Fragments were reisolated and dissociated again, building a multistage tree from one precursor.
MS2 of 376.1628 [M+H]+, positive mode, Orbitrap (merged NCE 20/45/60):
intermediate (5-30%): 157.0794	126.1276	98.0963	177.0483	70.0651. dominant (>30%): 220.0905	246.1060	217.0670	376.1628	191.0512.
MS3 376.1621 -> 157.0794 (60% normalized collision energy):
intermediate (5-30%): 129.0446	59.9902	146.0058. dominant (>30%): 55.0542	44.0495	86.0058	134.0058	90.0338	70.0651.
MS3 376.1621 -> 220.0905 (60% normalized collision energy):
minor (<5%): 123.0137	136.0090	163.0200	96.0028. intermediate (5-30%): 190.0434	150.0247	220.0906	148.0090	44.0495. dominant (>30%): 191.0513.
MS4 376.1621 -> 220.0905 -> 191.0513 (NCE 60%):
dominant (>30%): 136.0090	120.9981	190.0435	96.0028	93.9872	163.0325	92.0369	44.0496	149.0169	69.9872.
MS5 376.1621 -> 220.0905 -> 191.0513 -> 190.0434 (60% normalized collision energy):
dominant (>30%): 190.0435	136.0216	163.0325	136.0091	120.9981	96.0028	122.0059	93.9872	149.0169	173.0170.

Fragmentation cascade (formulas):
C18H26N5S2+ -(C11H13N3S)-> C7H13N2S+
C18H26N5S2+ -(C7H12N2S)-> C11H14N3S+ -(C2H5)-> C9H9N3S+ -(H)-> C9H8N3S+
What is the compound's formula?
C18H25N5S2
Suggested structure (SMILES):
CCCc1cc2c(N3CCN(C4=NCC(C)(C)S4)CC3)ncnc2s1
Name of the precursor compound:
MI 2
